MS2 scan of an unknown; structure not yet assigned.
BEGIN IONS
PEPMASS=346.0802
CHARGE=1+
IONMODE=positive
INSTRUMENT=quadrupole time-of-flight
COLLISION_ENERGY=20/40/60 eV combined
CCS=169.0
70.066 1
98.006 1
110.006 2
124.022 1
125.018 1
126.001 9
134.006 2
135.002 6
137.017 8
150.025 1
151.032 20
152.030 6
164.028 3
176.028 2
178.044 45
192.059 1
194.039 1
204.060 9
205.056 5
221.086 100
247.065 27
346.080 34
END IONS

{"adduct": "[M+H]+", "formula": "C15H15N5OS2", "smiles": "O=C(Nc1ccsc1)N1CCN(c2ncnc3sccc23)CC1", "name": "4-{thieno[2,3-d]pyrimidin-4-yl}-N-(thiophen-3-yl)piperazine-1-carboxamide"}
